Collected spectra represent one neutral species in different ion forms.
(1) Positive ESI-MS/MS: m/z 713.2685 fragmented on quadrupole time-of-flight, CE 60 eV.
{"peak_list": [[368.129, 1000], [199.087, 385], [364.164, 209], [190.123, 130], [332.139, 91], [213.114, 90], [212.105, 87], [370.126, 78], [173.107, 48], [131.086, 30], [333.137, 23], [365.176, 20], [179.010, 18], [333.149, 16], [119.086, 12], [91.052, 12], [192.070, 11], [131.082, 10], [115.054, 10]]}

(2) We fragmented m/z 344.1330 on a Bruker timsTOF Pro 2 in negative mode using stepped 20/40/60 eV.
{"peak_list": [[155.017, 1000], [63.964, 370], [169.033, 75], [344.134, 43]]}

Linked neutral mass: 345.1396 from 713.2685 as [2M+Na]+; 345.1403 from 344.1330 as [M-H]-
Q: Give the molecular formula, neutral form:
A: C19H23NO3S
Q: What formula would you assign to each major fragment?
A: from the [2M+Na]+ precursor, 368.129 C19H23NNaO3S+; 212.105 C12H15NNaO+; 190.123 C12H16NO+; 131.086 C10H11+
Q: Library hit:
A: 2-methyl-2-phenyl-N-(2-phenylmethanesulfonylethyl)propanamide
Q: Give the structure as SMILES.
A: CC(C)(C(=O)NCCS(=O)(=O)Cc1ccccc1)c1ccccc1
